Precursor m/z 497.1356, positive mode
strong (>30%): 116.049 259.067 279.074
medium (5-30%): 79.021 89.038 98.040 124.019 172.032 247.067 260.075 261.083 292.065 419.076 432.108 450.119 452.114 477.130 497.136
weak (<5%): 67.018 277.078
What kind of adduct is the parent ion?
[M+H]+
Candidate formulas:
C20H26FN6O2PS2 (+0.6 ppm), C24H16F4N6O2 (+2.5 ppm), C19H17ClF4N10 (+4.2 ppm); 237 CHNOPSFCl formulas within 5 ppm
Write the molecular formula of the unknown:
C24H16F4N6O2
In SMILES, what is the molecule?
Cc1c(NC(=O)c2cc(C(N)=O)nc3cc(F)ccc23)c(C(F)(F)F)nn1Cc1ccc(C#N)cc1
Instrument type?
Orbitrap ID-X
Which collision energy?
merged NCE 20/30/60
